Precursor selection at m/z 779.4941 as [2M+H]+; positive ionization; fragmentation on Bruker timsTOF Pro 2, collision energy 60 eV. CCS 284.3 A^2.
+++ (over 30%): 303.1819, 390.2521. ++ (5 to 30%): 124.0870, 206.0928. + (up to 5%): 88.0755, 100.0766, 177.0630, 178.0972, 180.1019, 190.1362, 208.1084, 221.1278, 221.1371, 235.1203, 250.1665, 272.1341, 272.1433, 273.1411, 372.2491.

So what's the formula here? C20H31N5O3. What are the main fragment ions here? 303.1819 C16H23N4O2+; 206.0928 C10H12N3O2+; 124.0870 C6H10N3+; 100.0766 C5H10NO+. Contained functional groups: amide; lactam; tertiary amine; piperidine; morpholine; imidazole. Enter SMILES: CN1C(=O)CC(C(=O)N2CCC(C)(N3CCOCC3)CC2)C1c1nccn1C.
